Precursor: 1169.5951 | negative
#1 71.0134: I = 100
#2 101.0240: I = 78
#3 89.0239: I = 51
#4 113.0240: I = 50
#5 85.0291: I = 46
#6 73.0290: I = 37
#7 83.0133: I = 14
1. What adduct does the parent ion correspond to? [M+HCOO]-
2. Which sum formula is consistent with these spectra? C54H92O24
3. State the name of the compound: Mogroside IV-A
4. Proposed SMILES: CC(CCC(OC1OC(COC2OC(CO)C(O)C(O)C2O)C(O)C(O)C1O)C(C)(C)O)C1CCC2(C)C3CC=C4C(CCC(OC5OC(COC6OC(CO)C(O)C(O)C6O)C(O)C(O)C5O)C4(C)C)C3(C)C(O)CC12C
5. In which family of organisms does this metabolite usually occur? Cucurbitaceae
6. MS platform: Orbitrap ID-X
7. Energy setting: NCE 60
